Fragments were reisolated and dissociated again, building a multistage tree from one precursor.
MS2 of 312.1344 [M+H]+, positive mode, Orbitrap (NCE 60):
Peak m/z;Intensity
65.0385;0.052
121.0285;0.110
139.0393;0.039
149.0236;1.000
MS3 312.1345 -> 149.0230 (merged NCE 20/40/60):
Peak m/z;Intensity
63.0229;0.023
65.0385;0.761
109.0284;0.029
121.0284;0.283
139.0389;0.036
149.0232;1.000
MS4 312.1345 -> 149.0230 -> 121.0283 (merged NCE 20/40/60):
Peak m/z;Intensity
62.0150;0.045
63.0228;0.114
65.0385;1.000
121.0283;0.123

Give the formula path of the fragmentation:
C17H18N3O3+ -(C9H13N3)-> C8H5O3+ -(CO)-> C7H5O2+
FORMULA	C17H17N3O3
SMILES	O=C(c1ccc2c(c1)OCO2)N1CCC(Nc2cccnc2)C1
